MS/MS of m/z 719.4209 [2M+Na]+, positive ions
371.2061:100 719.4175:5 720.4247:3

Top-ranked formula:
C18H28N4O3
Major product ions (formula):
371.2061 C18H28N4NaO3+
MS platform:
Bruker timsTOF Pro 2
CE:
20/40/60 eV combined
CCS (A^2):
239.6
